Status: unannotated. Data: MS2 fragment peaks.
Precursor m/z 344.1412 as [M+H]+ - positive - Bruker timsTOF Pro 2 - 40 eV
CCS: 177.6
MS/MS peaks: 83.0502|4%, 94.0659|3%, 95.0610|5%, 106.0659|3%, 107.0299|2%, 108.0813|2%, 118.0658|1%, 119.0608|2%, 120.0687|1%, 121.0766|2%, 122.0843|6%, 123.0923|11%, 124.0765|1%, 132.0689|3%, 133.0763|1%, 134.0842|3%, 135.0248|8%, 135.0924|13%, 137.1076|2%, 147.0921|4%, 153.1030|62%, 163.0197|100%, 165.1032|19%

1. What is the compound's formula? C18H18FN3O3
2. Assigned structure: Cn1nccc1C1OCCC1CNC(=O)c1ccc(F)c2occc12
